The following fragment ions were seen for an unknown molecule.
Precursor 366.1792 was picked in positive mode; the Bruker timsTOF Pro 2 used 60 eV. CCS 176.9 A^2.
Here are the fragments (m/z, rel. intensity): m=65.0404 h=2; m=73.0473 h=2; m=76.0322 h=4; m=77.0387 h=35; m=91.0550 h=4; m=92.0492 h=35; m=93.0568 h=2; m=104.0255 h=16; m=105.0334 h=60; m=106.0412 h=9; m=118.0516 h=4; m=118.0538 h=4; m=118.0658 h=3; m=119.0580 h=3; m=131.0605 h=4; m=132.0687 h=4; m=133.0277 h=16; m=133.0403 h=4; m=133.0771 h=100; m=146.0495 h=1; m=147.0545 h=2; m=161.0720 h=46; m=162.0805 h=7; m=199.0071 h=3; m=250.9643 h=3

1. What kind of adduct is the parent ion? [M+Na]+
2. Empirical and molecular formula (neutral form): C19H25N3O3
3. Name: N-(5-methyl-2,3-dihydro-1-benzofuran-3-yl)-4-(2-oxopyrrolidin-1-yl)piperidine-1-carboxamide
4. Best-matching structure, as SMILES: Cc1ccc2c(c1)C(NC(=O)N1CCC(N3CCCC3=O)CC1)CO2
